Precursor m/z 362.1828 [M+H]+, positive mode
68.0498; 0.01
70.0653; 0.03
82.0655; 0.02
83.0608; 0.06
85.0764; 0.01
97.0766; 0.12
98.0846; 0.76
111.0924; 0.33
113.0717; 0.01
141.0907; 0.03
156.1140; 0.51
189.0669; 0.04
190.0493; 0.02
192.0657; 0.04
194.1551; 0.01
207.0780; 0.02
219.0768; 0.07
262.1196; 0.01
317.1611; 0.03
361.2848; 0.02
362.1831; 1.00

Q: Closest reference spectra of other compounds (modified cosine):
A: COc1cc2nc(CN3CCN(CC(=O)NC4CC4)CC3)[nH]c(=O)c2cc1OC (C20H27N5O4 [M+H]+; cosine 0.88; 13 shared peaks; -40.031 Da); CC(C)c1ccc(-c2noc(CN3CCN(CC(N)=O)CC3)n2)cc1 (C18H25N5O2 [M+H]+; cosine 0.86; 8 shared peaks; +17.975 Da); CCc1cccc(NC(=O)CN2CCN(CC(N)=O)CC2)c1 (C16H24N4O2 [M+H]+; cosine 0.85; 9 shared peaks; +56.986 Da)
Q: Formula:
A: C17H23N5O4
Q: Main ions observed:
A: 317.1611 C16H21N4O3+, 219.0768 C11H11N2O3+, 189.0669 C10H9N2O2+, 156.1140 C7H14N3O+, 111.0924 C6H11N2+, 98.0846 C5H10N2+, 97.0766 C5H9N2+, 83.0608 C4H7N2+
Q: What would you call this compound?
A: 2-{4-[(6,7-dimethoxy-4-oxo-3,4-dihydroquinazolin-2-yl)methyl]piperazin-1-yl}acetamide
Q: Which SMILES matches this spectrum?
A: c1(OC)cc2nc(CN3CCN(CC(N)=O)CC3)[nH]c(=O)c2cc1OC
Q: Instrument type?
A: Bruker timsTOF Pro 2
Q: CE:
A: 20/40/60 eV combined
Q: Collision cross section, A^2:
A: 189.5
